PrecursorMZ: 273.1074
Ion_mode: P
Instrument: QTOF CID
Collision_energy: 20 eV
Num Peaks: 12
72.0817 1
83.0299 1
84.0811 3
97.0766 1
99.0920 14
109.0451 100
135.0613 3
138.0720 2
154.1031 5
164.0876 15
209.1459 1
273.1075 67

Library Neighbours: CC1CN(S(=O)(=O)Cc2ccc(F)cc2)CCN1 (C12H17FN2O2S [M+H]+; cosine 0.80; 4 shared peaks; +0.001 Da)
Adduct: [M+H]+
Candidate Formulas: C14H21ClOS (-0.1 ppm), C9H18F2N2O3S (-1.8 ppm), C12H17FN2O2S (+2.4 ppm), C14H15F3O2 (-8.4 ppm); 28 CHNOPSFCl formulas within 10 ppm
Formula: C12H17FN2O2S
Rdbe: 5
Smiles: CN(C)C1CN(S(=O)(=O)Cc2cccc(F)c2)C1
Name: 1-[(3-fluorophenyl)methanesulfonyl]-N,N-dimethylazetidin-3-amine
